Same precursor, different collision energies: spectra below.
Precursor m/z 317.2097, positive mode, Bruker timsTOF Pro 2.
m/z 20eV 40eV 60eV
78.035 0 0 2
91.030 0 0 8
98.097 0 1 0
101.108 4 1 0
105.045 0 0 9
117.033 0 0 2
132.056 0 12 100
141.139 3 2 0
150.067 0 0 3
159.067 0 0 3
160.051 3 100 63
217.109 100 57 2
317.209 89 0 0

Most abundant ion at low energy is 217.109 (C11H13N4O+); at high energy it is 132.056 (C7H6N3+).
Question: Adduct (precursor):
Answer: [M+H]+
Question: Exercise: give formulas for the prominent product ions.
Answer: 217.109 C11H13N4O+, 160.051 C8H6N3O+, 132.056 C7H6N3+
Question: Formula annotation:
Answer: C16H24N6O
Question: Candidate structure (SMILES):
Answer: CC(CN1CCN(C)CC1)NC(=O)c1cnc2c(c1)ncn2C
